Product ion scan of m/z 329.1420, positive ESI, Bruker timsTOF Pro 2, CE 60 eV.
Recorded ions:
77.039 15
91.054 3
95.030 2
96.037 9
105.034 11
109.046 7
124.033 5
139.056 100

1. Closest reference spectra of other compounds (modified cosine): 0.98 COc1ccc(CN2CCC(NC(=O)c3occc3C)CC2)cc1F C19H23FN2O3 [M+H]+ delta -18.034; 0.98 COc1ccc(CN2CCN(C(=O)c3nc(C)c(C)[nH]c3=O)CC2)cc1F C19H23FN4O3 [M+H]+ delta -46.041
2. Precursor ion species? [M+H]+
3. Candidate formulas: C14H26F2O2S2 (+1.5 ppm), C17H17FN4O2 (+3.6 ppm), C17H25FOS2 (+5.0 ppm), C10H22F2N6S2 (+9.7 ppm); 50 CHNOPSFCl formulas within 10 ppm
4. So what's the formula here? C17H17FN4O2
5. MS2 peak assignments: 139.056 C8H8FO+, 109.046 C7H6F+, 96.037 C6H5F+
6. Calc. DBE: 11
7. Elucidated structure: COc1ccc(CN(C)C(=O)Cn2nnc3ccccc32)cc1F
